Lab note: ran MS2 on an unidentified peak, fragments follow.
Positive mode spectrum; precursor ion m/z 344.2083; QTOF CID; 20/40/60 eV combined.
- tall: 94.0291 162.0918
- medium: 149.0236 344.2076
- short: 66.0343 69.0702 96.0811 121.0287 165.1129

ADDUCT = [M+H]+
FORMULA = C18H25N5O2
GROUPS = amide; alcohol; piperidine
SMILES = O=C(c1cccn1C1CCCC1)N1CCCC(O)(Cn2ccnn2)C1
